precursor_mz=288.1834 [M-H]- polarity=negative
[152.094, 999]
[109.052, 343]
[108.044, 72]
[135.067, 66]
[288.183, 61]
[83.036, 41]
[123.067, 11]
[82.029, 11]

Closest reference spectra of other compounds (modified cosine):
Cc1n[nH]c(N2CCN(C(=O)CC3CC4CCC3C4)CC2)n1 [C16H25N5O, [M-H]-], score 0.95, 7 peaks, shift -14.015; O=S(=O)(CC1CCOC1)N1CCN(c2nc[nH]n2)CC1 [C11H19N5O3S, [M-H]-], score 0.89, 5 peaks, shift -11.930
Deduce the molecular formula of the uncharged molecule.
C15H23N5O
Determine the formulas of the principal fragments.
152.094 C6H10N5-, 109.052 C4H5N4-, 108.044 C6H6NO-
Which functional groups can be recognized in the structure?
amide, piperazine
Connectivity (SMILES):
O=C(CC1CC2CCC1C2)N1CCN(c2nc[nH]n2)CC1
Which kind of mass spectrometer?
Bruker timsTOF Pro 2
CE:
40 eV
Collision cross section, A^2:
180.9
